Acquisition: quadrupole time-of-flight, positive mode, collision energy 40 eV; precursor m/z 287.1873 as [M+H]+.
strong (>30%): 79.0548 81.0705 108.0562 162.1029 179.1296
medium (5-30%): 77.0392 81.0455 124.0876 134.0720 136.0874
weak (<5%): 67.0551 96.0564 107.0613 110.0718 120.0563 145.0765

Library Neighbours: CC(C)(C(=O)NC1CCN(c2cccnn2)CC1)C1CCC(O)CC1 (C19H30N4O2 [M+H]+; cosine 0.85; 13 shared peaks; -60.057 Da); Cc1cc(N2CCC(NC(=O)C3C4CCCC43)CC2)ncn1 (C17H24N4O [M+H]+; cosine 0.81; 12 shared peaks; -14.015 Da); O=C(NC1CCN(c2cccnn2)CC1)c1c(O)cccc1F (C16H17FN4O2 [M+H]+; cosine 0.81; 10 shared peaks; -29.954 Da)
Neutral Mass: 286.1794
Candidate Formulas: C13H23FN4O2 (-1.7 ppm), C16H22N4O (+2.3 ppm), C15H26O5 (+7.0 ppm), C9H19FN10 (+7.7 ppm); 11 CHNOPSFCl formulas within 10 ppm
Formula: C16H22N4O
Smiles: O=C(NC1CCN(c2cccnn2)CC1)C1CC1C1CC1
